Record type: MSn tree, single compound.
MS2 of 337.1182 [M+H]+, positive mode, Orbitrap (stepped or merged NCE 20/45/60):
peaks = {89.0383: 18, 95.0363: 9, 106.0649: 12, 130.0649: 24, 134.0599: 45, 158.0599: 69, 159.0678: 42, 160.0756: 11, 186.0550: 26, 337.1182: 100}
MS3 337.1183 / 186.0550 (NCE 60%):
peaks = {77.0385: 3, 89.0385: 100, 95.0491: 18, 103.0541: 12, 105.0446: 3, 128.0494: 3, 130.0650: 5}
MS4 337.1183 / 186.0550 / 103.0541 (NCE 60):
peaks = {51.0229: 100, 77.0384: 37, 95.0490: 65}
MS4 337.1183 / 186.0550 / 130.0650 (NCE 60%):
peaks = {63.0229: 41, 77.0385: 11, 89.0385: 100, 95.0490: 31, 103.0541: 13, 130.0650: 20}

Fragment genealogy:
C19H17N2O4+, minus C8H9NO2 gives C11H8NO2+, minus C3HNO2 gives C8H7+
C19H17N2O4+, minus C8H9NO2 gives C11H8NO2+, minus C2O2 gives C9H8N+
{"formula": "C19H16N2O4", "smiles": "c1(C(=O)Nc2ccc3c(c2)OCCO3)cc(=O)n(C)c2ccccc12", "name": "CeMMEC13"}
